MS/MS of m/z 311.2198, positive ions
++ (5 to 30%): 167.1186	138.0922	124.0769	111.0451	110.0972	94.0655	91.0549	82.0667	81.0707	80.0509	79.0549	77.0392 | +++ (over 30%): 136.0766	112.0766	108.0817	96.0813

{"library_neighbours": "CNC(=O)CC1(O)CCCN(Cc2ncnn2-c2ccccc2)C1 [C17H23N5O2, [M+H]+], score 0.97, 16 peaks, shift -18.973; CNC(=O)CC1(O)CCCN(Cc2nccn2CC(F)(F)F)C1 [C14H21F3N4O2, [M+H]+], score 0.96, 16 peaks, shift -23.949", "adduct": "[M+H]+", "formula": "C14H26N6O2", "groups": "amide; alcohol; tertiary amine; piperidine", "smiles": "CNC(=O)CC1(O)CCCN(Cc2nnnn2C(C)(C)C)C1", "instrument": "Bruker timsTOF Pro 2", "collision_energy": "60 eV", "ccs": "174.4"}
